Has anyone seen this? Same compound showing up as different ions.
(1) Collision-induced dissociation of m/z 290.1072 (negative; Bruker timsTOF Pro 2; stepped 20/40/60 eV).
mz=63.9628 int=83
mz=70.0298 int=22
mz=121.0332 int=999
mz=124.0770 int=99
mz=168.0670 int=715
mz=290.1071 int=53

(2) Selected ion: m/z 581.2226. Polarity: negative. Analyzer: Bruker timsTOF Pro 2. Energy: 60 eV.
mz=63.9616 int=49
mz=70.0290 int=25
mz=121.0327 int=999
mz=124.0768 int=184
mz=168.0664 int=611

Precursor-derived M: 291.1145 from 290.1072 as [M-H]-, 291.1149 from 581.2226 as [2M-H]-.
Formula: C12H21NO5S
Fragments: from the [2M-H]- precursor, 168.0664 C8H10NO3-, 124.0768 C7H10NO-, 121.0327 C4H9O2S-, 63.9616 O2S-
Name: 1-[3-(2-methylpropanesulfonyl)propanoyl]pyrrolidine-3-carboxylic acid
Smiles: CC(C)CS(=O)(=O)CCC(=O)N1CCC(C(=O)O)C1
